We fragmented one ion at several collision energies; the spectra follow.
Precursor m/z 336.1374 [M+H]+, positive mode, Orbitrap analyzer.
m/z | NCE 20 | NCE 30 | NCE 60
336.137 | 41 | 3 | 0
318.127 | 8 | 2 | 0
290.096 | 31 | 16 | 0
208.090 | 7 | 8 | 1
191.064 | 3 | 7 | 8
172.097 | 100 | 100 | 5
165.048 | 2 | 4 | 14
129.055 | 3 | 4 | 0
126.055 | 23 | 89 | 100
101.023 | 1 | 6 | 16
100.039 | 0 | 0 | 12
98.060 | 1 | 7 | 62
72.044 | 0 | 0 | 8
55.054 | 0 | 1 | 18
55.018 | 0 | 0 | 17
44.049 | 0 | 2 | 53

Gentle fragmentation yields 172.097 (C8H14NO3+) as the main ion, while stronger fragmentation makes 126.055 (C6H8NO2+) the main ion.
Formula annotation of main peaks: 290.096 C14H16N3O2S+, 172.097 C8H14NO3+, 165.048 C8H9N2S+, 126.055 C6H8NO2+, 101.023 C4H5O3+, 100.039 C4H6NO2+, 98.060 C5H8NO+, 55.054 C4H7+. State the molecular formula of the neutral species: C16H21N3O3S. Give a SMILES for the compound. CCOC(=O)CCC(=O)NCCn1nc(-c2cccs2)cc1C.
